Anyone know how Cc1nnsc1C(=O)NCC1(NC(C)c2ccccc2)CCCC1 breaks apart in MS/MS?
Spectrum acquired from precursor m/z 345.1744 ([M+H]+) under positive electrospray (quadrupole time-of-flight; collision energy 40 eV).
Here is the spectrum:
| mass | Height |
| --- | --- |
| 77.0388 | 6 |
| 79.0545 | 8 |
| 81.0703 | 5 |
| 98.0963 | 2 |
| 98.9900 | 2 |
| 101.0170 | 6 |
| 103.0545 | 6 |
| 105.0702 | 100 |
| 151.0582 | 3 |
| 162.0924 | 3 |
| 163.0995 | 9 |
| 224.0850 | 4 |
Ion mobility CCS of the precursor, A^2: 184.8
